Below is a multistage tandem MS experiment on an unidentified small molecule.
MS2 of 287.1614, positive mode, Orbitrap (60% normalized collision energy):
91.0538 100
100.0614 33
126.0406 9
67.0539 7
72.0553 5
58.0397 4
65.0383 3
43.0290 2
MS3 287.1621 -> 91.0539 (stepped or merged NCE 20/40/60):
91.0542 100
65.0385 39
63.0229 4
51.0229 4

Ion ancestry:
C14H19N6O+ -(C7H12N6O)-> C7H7+
ADDUCT: [M+H]+
FORMULA: C14H18N6O
SMILES: Cn1nnc(NC(=O)NCC2CC(c3ccccc3)C2)n1
